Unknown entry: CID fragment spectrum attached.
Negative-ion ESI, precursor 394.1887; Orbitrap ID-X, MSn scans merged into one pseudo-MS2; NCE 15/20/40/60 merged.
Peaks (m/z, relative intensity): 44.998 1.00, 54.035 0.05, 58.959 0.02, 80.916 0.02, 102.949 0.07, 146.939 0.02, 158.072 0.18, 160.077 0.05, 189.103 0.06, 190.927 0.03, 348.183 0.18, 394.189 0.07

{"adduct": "[M+HCOO]-", "neutral_mass": "349.1903", "fragments": "348.183 C20H22N5O-; 189.103 C11H13N2O-; 160.077 C10H10NO-; 158.072 C9H8N3-; 54.035 C3H4N-", "neutral_losses": "CH2O2 (formic acid from the adduct) to 348.183", "formula": "C20H23N5O", "rdbe": "12", "smiles": "Cn1nc(-c2cccnc2)cc1CNC(=O)NCCCc1ccccc1"}
